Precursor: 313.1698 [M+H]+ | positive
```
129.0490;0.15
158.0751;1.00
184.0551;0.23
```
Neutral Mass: 312.1620
Formula: C14H24N4O2S
Smiles: CC(C)c1nnc(CNC(=O)NC(C)C2CCOCC2)s1
Instrument: Bruker timsTOF Pro 2
Collision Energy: 20 eV
